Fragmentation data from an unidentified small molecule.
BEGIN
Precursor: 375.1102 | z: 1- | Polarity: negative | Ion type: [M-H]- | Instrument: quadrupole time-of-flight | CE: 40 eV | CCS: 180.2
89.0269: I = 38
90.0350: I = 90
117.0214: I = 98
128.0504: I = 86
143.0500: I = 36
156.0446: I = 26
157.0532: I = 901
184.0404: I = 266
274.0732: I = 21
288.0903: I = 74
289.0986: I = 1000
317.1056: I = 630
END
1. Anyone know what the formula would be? C20H16N4O4
2. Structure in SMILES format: Cn1nnc2cc(C(=O)Nc3ccc(OCC(=O)O)c4ccccc34)ccc21
